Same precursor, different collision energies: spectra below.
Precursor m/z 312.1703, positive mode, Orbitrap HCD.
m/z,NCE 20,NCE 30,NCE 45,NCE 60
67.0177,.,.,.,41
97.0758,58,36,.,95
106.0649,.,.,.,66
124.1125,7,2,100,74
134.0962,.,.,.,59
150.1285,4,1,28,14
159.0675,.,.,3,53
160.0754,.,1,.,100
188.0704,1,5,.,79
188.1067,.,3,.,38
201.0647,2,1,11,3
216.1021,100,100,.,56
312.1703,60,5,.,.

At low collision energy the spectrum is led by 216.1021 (C13H14NO2+); at high energy, 160.0754 (C10H10NO+) takes over.
adduct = [M+H]+
fragments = 216.1021 C13H14NO2+, 188.1067 C12H14NO+, 188.0704 C11H10NO2+, 160.0754 C10H10NO+, 159.0675 C10H9NO+, 134.0962 C9H12N+, 106.0649 C7H8N+, 97.0758 C5H9N2+
formula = C18H21N3O2
smiles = CCc1ccc(N2C(=O)CC(Cn3nc(C)cc3C)C2=O)cc1
